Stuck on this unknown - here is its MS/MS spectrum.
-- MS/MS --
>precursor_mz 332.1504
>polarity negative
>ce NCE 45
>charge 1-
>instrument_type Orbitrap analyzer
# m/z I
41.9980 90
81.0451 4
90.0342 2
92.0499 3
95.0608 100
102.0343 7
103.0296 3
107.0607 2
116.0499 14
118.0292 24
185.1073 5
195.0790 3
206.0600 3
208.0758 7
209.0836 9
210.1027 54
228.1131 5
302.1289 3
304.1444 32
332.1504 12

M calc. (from [M-H]-): 332.1504 + 1.0073 = 333.1577 Da
Only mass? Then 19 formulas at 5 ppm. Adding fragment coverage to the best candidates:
C11H23N7O3S -1.9 ppm, 100%
C12H24N5O4P +3.3 ppm, 89%
C19H19N5O -3.9 ppm, 100%
C11H20FN7O4 +4.8 ppm, 90%
Coverage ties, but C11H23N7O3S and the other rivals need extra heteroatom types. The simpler C19H19N5O is right (-3.9 ppm; RDBE 13).
Explaining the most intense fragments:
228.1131 C13H14N3O-, loss of C6H4N2
210.1027 C13H12N3-, loss of C6H6N2O
185.1073 C12H13N2-, loss of C7H5N3O
118.0292 C7H4NO-, loss of C12H14N4
116.0499 C8H6N-, loss of C11H12N4O
102.0343 C7H4N-, loss of C12H14N4O
95.0608 C5H7N2-, loss of C14H11N3O
81.0451 C4H5N2-, loss of C15H13N3O
41.9980 CNO-, loss of C18H18N4; cyanate
The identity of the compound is Cc1cc(C)n(Cc2cccc(C(=O)NN=Cc3cccnc3)c2)n1, formula C19H19N5O.
